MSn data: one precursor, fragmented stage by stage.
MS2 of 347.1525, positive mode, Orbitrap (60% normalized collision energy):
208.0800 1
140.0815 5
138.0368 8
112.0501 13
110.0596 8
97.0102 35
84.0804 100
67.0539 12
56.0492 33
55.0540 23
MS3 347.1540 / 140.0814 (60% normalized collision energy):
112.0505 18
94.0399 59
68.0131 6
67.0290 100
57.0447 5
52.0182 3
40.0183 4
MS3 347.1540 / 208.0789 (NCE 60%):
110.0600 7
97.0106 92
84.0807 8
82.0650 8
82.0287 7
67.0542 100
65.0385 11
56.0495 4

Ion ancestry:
C17H23N4O2S+, minus C11H13NOS gives C6H10N3O+
C17H23N4O2S+, minus C6H9N3O gives C11H14NOS+
Q: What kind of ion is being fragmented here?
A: [M+H]+
Q: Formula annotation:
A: C17H22N4O2S
Q: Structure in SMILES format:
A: CCOc1nccnc1NC1CCN(C(=O)Cc2cccs2)CC1
Q: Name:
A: 1-{4-[(3-ETHOXYPYRAZIN-2-YL)AMINO]PIPERIDIN-1-YL}-2-(THIOPHEN-2-YL)ETHAN-1-ONE
